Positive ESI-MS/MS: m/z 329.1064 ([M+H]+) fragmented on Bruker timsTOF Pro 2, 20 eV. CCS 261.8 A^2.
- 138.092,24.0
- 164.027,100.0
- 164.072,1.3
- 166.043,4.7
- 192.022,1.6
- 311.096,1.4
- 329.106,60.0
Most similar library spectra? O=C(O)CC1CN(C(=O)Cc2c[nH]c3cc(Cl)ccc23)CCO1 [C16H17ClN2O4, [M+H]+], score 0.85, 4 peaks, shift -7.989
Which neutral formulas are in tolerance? C12H21FO7S (-0.2 ppm), C11H19F3N4S2 (-3.7 ppm), C18H17ClN2O2 (+3.9 ppm); 68 CHNOPSFCl formulas within 10 ppm
What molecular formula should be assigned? C18H17ClN2O2
Precursor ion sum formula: C18H18ClN2O2+
RDBE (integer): 11
Putative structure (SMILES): Cc1ccc(NC(=O)Cc2c[nH]c3cc(Cl)ccc23)c(C)c1O
